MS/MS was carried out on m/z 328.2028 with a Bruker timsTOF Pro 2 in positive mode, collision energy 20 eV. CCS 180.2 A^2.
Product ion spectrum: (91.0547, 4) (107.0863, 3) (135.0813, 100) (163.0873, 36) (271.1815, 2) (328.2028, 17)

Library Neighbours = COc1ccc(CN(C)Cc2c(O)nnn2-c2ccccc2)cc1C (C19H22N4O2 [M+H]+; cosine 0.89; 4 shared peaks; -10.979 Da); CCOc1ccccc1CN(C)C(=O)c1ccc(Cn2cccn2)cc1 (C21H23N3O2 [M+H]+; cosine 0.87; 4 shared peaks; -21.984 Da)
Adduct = [M+H]+
Candidate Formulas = C13H31Cl2N5 (-0.4 ppm), C19H25N3O2 (+2.6 ppm), C9H23F2N9O2 (+3.8 ppm); 28 CHNOPSFCl formulas within 10 ppm
Formula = C19H25N3O2
Fragments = 163.0873 C9H11N2O+, 135.0813 C9H11O+, 91.0547 C7H7+
Diagnostic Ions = 91.0547 = benzyl/tropylium
Groups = amide, benzene ring, pyrazole
Smiles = CCOc1ccccc1CN(C)C(=O)c1cn(C)nc1C1CCC1
